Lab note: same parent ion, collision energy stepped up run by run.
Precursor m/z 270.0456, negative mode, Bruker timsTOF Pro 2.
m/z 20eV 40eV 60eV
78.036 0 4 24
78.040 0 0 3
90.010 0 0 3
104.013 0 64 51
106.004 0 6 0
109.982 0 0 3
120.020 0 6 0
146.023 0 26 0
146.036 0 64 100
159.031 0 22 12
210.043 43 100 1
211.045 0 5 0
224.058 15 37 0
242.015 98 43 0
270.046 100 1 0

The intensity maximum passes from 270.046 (C12H8N5OS-) at low energy to 146.036 (C7H4N3O-) at high energy.
{"adduct": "[M-H]-", "fragments": "242.015 C10H4N5OS-, 224.058 C11H6N5O-, 210.043 C10H4N5O-, 159.031 C7H3N4O-, 146.036 C7H4N3O-, 146.023 C6H2N4O-, 104.013 C6H2NO-, 78.036 C5H4N-", "formula": "C12H9N5OS", "smiles": "C(=O)(Nc1nc2n(c1C#N)CCS2)c1ccncc1"}
